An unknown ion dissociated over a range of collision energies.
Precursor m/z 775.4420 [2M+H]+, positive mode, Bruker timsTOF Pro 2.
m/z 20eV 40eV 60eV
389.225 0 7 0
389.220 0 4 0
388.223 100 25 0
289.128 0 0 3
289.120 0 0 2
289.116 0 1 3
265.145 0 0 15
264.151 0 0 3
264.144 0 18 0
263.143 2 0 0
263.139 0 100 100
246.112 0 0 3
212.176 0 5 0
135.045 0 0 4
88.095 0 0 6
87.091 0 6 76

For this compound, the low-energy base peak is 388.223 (C21H30N3O4+) and the high-energy base peak is 263.139 (C14H19N2O3+).
1. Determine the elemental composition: C21H29N3O4
2. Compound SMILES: O=C(CCc1ccc2c(c1)OCO2)N1CCN(C(=O)NC2CCCCC2)CC1
